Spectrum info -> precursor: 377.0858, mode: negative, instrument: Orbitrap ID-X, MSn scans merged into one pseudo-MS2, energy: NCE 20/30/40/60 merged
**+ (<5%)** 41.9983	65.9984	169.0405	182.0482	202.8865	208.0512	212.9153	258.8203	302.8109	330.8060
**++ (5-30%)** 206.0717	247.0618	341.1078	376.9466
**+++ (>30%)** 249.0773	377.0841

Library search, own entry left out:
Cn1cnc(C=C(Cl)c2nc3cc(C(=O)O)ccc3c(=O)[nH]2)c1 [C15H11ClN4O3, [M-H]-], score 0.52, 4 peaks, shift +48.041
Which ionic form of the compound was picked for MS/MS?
[M+Cl]-
Q: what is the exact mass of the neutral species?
342.1162
Which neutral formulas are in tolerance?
C12H13F3N8O (-0.1 ppm), C12H22O11 (+0.5 ppm), C11H24Cl2N6S (+1.1 ppm), C14H17ClF2N6 (-2.1 ppm), C13H23FO7S (+4.5 ppm); 37 CHNOPSFCl formulas within 5 ppm
Which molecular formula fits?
C12H22O11
Assigned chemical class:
Organooxygen compounds / Carbohydrates and carbohydrate conjugates
Assign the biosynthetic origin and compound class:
Carbohydrates > Saccharides > Disaccharides
Structure, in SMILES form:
OCC1OC(OC2OC(CO)C(O)C(O)C2O)C(O)C(O)C1O
Which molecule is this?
trehalose
List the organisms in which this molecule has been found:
Caenorhabditis elegans, Streptomyces coelicolor, Streptomyces albidoflavus and others
